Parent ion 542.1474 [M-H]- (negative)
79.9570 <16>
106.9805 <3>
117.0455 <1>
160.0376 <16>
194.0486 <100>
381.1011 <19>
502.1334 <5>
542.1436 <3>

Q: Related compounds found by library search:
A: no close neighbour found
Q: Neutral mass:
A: 543.1552
Q: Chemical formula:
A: C26H24F3N5O3S
Q: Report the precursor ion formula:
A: C26H23F3N5O3S-
Q: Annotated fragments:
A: 502.1334 C26H21FN5O3S-, 160.0376 C7H5F3N-, 79.9570 O3S-
Q: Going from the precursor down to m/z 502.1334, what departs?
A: F2H2
Q: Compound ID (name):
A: PTUPB
Q: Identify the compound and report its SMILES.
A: FC(F)(F)c1ccc(NC(=O)NCCCc2cc(-c3ccccc3)n(-c3ccc(S(N)(=O)=O)cc3)n2)cc1
Q: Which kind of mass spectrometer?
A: Orbitrap ID-X
Q: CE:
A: merged NCE 20/30/60
